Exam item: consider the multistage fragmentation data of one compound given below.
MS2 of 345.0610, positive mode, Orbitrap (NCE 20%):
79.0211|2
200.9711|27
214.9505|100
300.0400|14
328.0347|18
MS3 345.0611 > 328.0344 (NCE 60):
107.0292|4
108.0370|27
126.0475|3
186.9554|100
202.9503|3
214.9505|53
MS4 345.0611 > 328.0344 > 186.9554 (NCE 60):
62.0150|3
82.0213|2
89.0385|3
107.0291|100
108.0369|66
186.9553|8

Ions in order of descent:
C14H19BrFN2O2+ -(H3N)-> C14H16BrFNO2+ -(C7H11NO2)-> C7H5BrF+
{"adduct": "[M+H]+", "formula": "C14H18BrFN2O2", "smiles": "N(CC(N)=O)(CC(C)C)C(=O)c1cc(F)cc(Br)c1C"}
